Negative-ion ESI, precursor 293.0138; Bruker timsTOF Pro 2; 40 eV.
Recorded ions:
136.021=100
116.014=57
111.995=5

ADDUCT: [M-H]-
FORMULA: C13H8ClFN2O3
GROUPS: carboxylic acid, amide, benzene ring, pyridine, aryl fluoride, aryl chloride
SMILES: O=C(O)c1cc(NC(=O)c2ccncc2Cl)ccc1F
